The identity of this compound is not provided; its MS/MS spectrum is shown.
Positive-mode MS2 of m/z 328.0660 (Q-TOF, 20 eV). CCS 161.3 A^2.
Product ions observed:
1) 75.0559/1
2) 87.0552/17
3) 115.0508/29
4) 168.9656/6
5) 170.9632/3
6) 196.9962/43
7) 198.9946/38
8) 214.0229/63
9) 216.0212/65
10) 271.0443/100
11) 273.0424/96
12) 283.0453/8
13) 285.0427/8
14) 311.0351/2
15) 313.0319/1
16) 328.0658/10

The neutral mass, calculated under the [M+H]+ assumption, is 328.0660 - 1.0073 = 327.0587 Da.
Elemental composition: C13H18BrN3O2, +1.5 ppm, RDBE 6.
Given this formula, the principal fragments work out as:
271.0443 C11H16BrN2O+, loss of C2H3NO
214.0229 C9H13BrN+, loss of C4H6N2O2
196.9962 C9H10Br+, loss of C4H9N3O2
115.0508 C4H7N2O2+, loss of C9H12BrN
87.0552 C3H7N2O+, loss of C10H12BrNO
Top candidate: 2-amino-N-({[1-(4-bromophenyl)propan-2-yl]carbamoyl}methyl)acetamide, C13H18BrN3O2, SMILES Brc1ccc(CC(C)NC(=O)CNC(=O)CN)cc1
